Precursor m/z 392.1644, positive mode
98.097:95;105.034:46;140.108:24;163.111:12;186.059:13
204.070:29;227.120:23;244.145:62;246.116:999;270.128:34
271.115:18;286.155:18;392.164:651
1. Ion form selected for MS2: [M+H]+
2. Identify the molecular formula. C19H25N3O4S
3. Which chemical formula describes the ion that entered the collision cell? C19H26N3O4S+
4. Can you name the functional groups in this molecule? amide, sulfone, benzene ring
5. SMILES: CC(C)S(=O)(=O)CC(=O)N1CCCCCC1c1noc(-c2ccccc2)n1
6. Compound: 1-[2-(5-phenyl-1,2,4-oxadiazol-3-yl)azepan-1-yl]-2-(propane-2-sulfonyl)ethan-1-one
7. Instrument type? Bruker timsTOF Pro 2
8. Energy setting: 20 eV
9. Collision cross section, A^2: 186.1
